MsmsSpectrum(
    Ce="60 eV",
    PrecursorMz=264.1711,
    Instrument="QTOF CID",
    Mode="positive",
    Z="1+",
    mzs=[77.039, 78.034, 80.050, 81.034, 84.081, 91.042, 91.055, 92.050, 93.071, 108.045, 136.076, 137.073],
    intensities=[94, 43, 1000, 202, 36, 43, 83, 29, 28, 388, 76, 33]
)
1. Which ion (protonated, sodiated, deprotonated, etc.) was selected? [M+H]+
2. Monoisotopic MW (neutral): 263.1634
3. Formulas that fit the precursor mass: C14H21N3O2 (+1.7 ppm), C9H22ClN7 (+4.9 ppm), C7H18FN9O (+7.6 ppm); 7 CHNOPSFCl formulas within 10 ppm
4. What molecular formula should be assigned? C14H21N3O2
5. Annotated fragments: 108.045 C6H6NO+, 81.034 C5H5O+, 80.050 C5H6N+
6. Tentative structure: C1(=O)NCCCN(Cc2cccc(OCC)n2)C1C
